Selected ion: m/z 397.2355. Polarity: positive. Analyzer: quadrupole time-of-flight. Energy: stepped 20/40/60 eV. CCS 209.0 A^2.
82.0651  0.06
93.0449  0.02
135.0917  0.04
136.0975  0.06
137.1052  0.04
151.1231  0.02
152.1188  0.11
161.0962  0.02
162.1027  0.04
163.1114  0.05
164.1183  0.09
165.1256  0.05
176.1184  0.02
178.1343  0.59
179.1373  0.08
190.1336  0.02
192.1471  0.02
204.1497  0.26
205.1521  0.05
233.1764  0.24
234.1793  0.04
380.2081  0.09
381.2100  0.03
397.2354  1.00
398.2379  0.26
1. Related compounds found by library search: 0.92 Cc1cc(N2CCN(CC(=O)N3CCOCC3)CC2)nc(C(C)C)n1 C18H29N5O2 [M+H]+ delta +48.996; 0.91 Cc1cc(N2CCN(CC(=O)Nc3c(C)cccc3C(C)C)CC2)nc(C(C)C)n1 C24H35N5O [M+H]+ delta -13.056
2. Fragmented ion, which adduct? [M+H]+
3. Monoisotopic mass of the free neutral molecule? 396.2274
4. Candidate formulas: C21H28N6O2 (+2.1 ppm), C20H32N2O6 (+5.5 ppm), C23H37ClOS (+7.2 ppm), C13H29FN8O5 (+9.4 ppm); 57 CHNOPSFCl formulas within 10 ppm
5. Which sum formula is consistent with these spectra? C21H28N6O2
6. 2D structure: Cc1cc(N2CCN(CC(=O)Nc3ccccc3C(N)=O)CC2)nc(C(C)C)n1
